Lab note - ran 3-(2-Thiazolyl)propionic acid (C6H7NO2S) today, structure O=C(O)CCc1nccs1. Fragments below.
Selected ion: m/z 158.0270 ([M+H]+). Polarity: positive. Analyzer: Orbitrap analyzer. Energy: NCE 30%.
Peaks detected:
strong (>30%): 79.0209 112.0213 140.0163
medium (5-30%): 63.9975 80.0244 98.0057
weak (<5%): 58.9948 61.0104 86.0033 158.0269
